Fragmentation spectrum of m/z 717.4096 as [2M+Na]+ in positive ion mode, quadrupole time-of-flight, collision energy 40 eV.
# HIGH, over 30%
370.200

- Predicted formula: C20H29NO4
- Which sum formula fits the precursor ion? C40H58N2NaO8+
